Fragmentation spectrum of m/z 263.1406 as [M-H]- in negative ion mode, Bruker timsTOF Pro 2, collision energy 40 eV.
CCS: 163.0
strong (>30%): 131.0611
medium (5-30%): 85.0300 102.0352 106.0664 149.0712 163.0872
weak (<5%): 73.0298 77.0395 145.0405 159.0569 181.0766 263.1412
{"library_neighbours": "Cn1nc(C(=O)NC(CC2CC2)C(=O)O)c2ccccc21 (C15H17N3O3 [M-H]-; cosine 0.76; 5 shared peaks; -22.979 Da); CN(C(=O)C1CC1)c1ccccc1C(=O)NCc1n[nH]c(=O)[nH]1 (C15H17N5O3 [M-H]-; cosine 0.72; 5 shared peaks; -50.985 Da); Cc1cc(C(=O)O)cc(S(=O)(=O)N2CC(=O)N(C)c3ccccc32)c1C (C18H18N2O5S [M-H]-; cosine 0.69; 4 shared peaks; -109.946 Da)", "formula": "C14H20N2O3", "smiles": "CNc1ccccc1C(=O)NCC1(O)CCOC1C"}
